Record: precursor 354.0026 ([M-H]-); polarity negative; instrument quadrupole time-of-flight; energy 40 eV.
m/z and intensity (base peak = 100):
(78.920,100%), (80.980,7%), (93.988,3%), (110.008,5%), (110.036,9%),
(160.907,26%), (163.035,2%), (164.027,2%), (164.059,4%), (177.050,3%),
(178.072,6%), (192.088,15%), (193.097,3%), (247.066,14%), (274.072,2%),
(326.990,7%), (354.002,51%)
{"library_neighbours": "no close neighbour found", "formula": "C12H14BrN5OS", "smiles": "O=C(c1c[nH]nn1)N1CCN(Cc2ccc(Br)s2)CC1"}
